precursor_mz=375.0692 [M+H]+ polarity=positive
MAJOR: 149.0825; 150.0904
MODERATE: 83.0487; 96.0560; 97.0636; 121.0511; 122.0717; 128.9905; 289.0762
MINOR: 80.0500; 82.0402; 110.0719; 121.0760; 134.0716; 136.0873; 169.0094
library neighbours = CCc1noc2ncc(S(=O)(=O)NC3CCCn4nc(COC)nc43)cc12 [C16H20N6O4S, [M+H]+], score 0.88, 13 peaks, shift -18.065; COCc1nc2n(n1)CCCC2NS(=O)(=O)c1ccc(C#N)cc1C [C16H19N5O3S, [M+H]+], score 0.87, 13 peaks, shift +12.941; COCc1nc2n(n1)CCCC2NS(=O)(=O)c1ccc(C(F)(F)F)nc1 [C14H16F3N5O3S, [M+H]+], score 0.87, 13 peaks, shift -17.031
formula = C14H16ClFN4O3S
fragments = 149.0825 C7H9N4+; 128.9905 C6H3ClF+; 122.0717 C6H8N3+; 121.0511 C5H5N4+; 96.0560 C4H6N3+
groups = methoxy; sulfonamide; benzene ring; aryl fluoride; aryl chloride
smiles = COCc1nc2n(n1)CCCC2NS(=O)(=O)c1cccc(Cl)c1F
instrument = Bruker timsTOF Pro 2
collision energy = 60 eV
ccs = 179.7
